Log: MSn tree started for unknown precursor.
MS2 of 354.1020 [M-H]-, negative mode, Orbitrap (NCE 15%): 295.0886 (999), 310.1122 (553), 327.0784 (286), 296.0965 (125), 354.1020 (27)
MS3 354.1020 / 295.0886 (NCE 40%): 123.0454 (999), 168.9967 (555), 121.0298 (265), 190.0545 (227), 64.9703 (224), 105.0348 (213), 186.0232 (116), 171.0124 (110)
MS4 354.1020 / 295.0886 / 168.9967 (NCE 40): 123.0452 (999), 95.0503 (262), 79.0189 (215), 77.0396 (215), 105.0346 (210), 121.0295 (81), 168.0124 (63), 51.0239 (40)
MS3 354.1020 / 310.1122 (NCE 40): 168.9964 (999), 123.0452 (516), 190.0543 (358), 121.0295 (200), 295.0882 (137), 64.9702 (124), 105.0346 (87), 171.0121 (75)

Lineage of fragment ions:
C16H20NO6S-, minus C2H3O2 gives C14H17NO4S-, minus C7H12NO gives C7H5O3S-
C16H20NO6S-, minus CO2 gives C15H20NO4S-
Question: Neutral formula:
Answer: C16H21NO6S
Question: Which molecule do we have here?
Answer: 2-(4-methoxy-3-{1-oxa-7-azaspiro[3.5]nonane-7-sulfonyl}phenyl)acetic acid
Question: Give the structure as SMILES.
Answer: COc1ccc(CC(=O)O)cc1S(=O)(=O)N1CCC2(CCO2)CC1
